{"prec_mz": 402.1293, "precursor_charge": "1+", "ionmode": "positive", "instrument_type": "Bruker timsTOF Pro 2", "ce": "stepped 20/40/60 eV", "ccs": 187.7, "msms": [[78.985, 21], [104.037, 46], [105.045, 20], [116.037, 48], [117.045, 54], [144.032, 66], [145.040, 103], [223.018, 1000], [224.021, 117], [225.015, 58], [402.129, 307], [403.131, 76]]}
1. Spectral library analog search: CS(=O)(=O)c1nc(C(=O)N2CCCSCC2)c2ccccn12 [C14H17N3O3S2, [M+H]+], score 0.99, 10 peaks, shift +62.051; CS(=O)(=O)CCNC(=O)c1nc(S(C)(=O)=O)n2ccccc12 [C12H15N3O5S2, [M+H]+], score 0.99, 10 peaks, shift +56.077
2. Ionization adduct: [M+H]+
3. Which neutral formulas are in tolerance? C20H20FN3O3S (+2.7 ppm), C20H15N7O3 (-4.0 ppm), C14H21Cl2N9O (-6.5 ppm), C17H21ClF5NO2 (+9.8 ppm), C13H25Cl2F4N3O2 (-9.9 ppm); 154 CHNOPSFCl formulas within 10 ppm
4. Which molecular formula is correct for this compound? C20H20FN3O3S
5. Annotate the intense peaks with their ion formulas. 145.040 C8H5N2O+, 144.032 C8H4N2O+, 117.045 C7H5N2+, 116.037 C7H4N2+
6. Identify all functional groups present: amide, sulfone, benzene ring, pyridine, pyrrolidine, imidazole, aryl fluoride
7. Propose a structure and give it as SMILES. CS(=O)(=O)c1nc(C(=O)N2CCCC2Cc2cccc(F)c2)c2ccccn12
